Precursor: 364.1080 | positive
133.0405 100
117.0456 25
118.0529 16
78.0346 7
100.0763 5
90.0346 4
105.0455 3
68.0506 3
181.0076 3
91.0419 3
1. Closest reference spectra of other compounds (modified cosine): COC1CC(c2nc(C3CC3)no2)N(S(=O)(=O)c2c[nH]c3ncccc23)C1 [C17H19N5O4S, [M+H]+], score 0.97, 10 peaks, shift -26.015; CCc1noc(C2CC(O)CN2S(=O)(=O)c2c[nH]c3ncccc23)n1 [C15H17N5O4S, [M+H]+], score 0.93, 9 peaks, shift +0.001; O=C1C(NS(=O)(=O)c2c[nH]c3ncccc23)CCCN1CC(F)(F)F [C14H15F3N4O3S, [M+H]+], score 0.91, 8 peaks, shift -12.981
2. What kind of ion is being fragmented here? [M+H]+
3. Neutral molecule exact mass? 363.1001
4. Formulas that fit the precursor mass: C9H23Cl2N7O2S (-1.0 ppm), C15H17N5O4S (+1.6 ppm), C13H22ClF3NO3P (+8.1 ppm), C19H19ClFNO3 (-8.3 ppm), C20H17N3O2S (-9.4 ppm); 106 CHNOPSFCl formulas within 10 ppm
5. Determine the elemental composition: C15H17N5O4S
6. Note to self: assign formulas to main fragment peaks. 133.0405 C7H5N2O+, 118.0529 C7H6N2+, 117.0456 C7H5N2+, 105.0455 C6H5N2+, 100.0763 C5H10NO+, 78.0346 C5H4N+, 68.0506 C4H6N+
7. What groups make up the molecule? methoxy, sulfonamide, pyridine, pyrrolidine
8. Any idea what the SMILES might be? COC1CC(c2nc(C)no2)N(S(=O)(=O)c2c[nH]c3ncccc23)C1
9. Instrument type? Bruker timsTOF Pro 2
10. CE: 60 eV
11. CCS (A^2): 180.9
